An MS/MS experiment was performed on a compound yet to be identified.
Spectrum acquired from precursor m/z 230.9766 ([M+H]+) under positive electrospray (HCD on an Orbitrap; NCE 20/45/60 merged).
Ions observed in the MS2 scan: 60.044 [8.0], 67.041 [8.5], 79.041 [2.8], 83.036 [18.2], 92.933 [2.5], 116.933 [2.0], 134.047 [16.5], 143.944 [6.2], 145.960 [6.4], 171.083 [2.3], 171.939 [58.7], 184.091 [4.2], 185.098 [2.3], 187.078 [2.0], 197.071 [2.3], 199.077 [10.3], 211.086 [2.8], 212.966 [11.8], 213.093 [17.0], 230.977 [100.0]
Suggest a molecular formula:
C7H7BrN2O2
Degrees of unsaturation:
5
Functional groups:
lactam; alcohol; aryl bromide
Identify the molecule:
Mukanadin C
Report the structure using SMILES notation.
O=C1NCC(O)n2cc(Br)cc21
